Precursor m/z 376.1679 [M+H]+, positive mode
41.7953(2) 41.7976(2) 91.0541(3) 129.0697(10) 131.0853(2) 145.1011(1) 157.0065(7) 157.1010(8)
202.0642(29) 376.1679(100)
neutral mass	375.1617
formula	C19H25N3O3S
precursor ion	C19H26N3O3S+
smiles	CN(C)S(=O)(=O)c1ccc(NCC2(c3ccccc3)CCOCC2)nc1
instrument	Orbitrap ID-X
collision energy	20% (normalized)
